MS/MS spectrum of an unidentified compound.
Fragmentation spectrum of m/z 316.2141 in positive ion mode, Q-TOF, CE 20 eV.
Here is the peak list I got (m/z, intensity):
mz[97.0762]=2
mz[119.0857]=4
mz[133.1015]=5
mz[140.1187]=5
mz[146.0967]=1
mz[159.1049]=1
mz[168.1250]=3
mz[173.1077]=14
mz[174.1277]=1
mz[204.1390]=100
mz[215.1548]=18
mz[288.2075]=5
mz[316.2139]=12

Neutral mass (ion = [M+H]+): 316.2141 - 1.0073 = 315.2068 Da.
Candidates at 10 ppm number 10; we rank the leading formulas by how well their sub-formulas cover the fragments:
C17H25N5O +2.9 ppm, 100%
C14H26FN5O2 -0.7 ppm, 12%
C14H29N5OS -7.8 ppm, 12%
C15H30N3O2P -2.3 ppm, 11%
C16H30ClN3O -2.9 ppm, 4%
Scoring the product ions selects C17H25N5O (mass error +2.9 ppm, RDBE 8).
Product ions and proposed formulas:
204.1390 C13H18NO+, loss of C4H8N4
133.1015 C10H13+, loss of C7H13N5O
119.0857 C9H11+, loss of C8H15N5O
Bond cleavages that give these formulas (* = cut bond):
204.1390 *CN1CCOC(c2ccc(C)cc2C)C1
133.1015 *CC(*)c1ccc(C)cc1C
119.0857 *C(*)c1ccc(C)cc1C
Final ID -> CCCn1nnnc1CN1CCOC(c2ccc(C)cc2C)C1 | C17H25N5O
